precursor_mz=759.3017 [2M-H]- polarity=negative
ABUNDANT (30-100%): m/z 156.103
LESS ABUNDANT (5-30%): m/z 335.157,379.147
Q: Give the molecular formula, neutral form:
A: C19H22F2N2O4
Q: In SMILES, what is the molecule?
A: O=C(O)CCC1CCCN(C(=O)C2CCN(c3cc(F)cc(F)c3)C2=O)C1
Q: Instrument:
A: Bruker timsTOF Pro 2
Q: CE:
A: 60 eV
Q: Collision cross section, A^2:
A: 256.6
